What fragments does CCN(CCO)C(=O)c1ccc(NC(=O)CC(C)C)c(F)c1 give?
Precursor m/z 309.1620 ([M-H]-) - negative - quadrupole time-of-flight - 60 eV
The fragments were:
# m/z | intensité | attribution
77.0418 | 24 | 
82.0303 | 31 | C4H4NO-
91.0178 | 320 | 
91.0202 | 132 | 
117.0226 | 23 | C7H3NO-
118.0296 | 87 | C7H4NO-
131.0371 | 676 | C8H5NO-
149.0286 | 21 | C8H4FNO-
158.0611 | 999 | C10H8NO-
173.0827 | 90 | C11H11NO-
173.0873 | 203 | 
174.0924 | 813 | C11H12NO-
174.0999 | 105 | 
187.0503 | 46 | C10H7N2O2-
215.0819 | 68 | C12H11N2O2-
229.0979 | 308 | C13H13N2O2-
Collision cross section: 182.9
